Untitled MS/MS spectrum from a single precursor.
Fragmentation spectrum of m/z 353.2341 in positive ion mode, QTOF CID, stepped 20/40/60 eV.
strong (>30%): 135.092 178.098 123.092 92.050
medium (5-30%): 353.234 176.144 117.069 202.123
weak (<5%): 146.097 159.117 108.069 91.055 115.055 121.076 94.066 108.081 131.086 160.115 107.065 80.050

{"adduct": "[M+H]+", "formula": "C21H28N4O", "smiles": "CN(C)c1ncccc1CNC(=O)N1CCc2ccccc2C(C)(C)C1"}
